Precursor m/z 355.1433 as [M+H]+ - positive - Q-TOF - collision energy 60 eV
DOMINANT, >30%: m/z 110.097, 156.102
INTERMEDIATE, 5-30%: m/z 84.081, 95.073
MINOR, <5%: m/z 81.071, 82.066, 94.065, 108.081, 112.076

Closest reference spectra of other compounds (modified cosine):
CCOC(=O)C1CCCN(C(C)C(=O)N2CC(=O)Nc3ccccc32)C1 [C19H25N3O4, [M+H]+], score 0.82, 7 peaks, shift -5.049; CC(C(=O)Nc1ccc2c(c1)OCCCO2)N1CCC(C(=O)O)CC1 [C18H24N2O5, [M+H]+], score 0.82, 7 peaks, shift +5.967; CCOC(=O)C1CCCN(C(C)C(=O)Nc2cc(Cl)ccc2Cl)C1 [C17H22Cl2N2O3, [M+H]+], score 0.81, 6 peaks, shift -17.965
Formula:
C17H23ClN2O4
Fragment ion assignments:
156.102 C8H14NO2+, 110.097 C7H12N+, 84.081 C5H10N+
What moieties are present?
carboxylic acid, amide, methoxy, tertiary amine, benzene ring, pyrrolidine, aryl chloride
Putative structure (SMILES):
COc1cc(Cl)c(C)cc1NC(=O)C(C)N1CCC(C)(C(=O)O)C1
